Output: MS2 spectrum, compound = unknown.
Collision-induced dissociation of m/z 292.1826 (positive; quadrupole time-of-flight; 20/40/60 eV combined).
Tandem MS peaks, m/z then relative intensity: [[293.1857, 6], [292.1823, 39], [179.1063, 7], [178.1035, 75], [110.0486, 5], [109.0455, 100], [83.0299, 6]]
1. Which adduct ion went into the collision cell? [M+H]+
2. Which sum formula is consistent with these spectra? C16H22FN3O
3. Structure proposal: NC1CCN(C(=O)C2CCCN2Cc2ccc(F)cc2)C1
4. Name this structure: 1-{1-[(4-fluorophenyl)methyl]pyrrolidine-2-carbonyl}pyrrolidin-3-amine
